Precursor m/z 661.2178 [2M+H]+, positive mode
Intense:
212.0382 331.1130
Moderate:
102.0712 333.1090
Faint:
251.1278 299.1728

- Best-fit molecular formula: C14H19FN2O4S
- Annotated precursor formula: C28H39F2N4O8S2+
- Assigned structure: c1(C)c(C)cc(S(N)(=O)=O)cc1C(=O)N1CC(F)CC1CO
- MS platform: Bruker timsTOF Pro 2
- Energy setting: 40 eV
- CCS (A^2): 234.0
